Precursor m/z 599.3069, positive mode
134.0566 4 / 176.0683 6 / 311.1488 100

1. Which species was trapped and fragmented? [2M+Na]+
2. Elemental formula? C15H20N4O2
3. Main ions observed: 311.1488 C15H20N4NaO2+
4. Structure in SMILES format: Cc1cc(C)c(OCC(=O)Nc2nc(C)nn2C)c(C)c1
5. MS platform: Bruker timsTOF Pro 2
6. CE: stepped 20/40/60 eV
7. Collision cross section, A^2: 263.7
